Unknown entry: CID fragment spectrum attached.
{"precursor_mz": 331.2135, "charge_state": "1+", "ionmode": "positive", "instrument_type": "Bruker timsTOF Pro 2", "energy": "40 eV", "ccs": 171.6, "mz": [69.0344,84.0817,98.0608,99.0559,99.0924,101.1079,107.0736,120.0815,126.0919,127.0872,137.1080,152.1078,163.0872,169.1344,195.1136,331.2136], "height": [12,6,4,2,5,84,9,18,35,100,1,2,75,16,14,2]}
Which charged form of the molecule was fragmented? [M+H]+. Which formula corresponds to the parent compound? C18H26N4O2. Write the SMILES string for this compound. C1CC1C(=O)N1CCCN(C(=O)NCCc2ccc(C)nc2)CC1.
